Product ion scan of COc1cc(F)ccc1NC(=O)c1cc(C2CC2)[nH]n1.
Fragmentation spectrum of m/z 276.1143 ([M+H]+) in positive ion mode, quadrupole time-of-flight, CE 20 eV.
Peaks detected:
135.0557; 100 [C7H7N2O+] / 258.1041; 9 [C14H13FN3O+] / 276.1158; 7 [C14H15FN3O2+]
CCS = 161.8
